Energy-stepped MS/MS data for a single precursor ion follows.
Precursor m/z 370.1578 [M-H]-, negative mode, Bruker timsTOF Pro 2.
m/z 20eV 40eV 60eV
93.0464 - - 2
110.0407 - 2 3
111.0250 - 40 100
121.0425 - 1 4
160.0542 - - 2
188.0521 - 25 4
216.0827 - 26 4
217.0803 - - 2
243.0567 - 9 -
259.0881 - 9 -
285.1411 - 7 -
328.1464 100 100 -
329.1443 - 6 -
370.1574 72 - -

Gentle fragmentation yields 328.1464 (C18H19FN3O2-) as the main ion, while stronger fragmentation makes 111.0250 (C6H4FO-) the main ion.
Give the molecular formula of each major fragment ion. 328.1464 C18H19FN3O2-, 188.0521 C11H7FNO-, 111.0250 C6H4FO-
What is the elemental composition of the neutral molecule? C20H22FN3O3
Top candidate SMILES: CC(=O)N1CCCC(C(=O)NCc2ccc(Oc3cccc(F)c3)nc2)C1
